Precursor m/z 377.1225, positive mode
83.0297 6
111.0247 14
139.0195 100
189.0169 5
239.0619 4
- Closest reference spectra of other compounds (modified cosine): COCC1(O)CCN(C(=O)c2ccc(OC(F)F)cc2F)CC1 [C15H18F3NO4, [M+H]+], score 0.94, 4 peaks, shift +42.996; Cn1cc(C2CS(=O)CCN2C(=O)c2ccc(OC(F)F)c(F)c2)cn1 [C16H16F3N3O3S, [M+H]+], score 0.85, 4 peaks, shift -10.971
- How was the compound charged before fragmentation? [M+H]+
- Mass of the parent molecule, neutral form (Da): 376.1147
- Formula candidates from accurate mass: C18H15F3N4O2 (+1.4 ppm), C14H22Cl2N6O2 (-7.7 ppm), C10H25N4O7PS (-7.8 ppm); 131 CHNOPSFCl formulas within 10 ppm
- What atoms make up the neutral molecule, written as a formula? C18H15F3N4O2
- Exercise: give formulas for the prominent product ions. 189.0169 C8H4F3O2+; 139.0195 C7H4FO2+; 83.0297 C5H4F+
- Connectivity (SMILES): CCc1n[nH]c(-c2ccccc2NC(=O)c2ccc(OC(F)F)c(F)c2)n1
- Instrument: Bruker timsTOF Pro 2
- Energy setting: 60 eV
- CCS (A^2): 187.6
